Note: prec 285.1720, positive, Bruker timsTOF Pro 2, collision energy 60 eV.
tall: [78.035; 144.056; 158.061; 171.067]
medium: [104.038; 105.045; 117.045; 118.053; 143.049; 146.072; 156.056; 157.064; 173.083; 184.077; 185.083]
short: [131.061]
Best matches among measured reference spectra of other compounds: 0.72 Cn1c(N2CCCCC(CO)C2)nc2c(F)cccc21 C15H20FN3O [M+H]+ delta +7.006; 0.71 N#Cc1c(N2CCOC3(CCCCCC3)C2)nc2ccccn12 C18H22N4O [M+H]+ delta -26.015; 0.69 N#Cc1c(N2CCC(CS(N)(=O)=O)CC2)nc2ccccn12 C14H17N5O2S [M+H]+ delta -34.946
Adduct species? [M+H]+
What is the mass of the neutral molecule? 284.1637
Possible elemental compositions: C16H20N4O (+3.6 ppm), C12H25FO6 (+4.2 ppm), C10H22F2N4O3 (-4.5 ppm), C12H26ClFN2O2 (-6.9 ppm), C9H17FN10 (+9.0 ppm); 16 CHNOPSFCl formulas within 10 ppm
Molecular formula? C16H20N4O
Major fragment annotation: 185.083 C10H9N4+; 171.067 C9H7N4+; 144.056 C8H6N3+
Putative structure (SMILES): CN(CCC1CCOCC1)c1nc2ccccn2c1C#N
